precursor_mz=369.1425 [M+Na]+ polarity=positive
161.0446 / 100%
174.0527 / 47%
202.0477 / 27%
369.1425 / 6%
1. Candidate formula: C18H22N2O5
2. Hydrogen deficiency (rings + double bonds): 9
3. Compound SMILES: COc1cn(CC(=O)NCCOc2ccccc2OC)c(C)cc1=O
4. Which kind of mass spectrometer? Orbitrap ID-X
5. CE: NCE 45
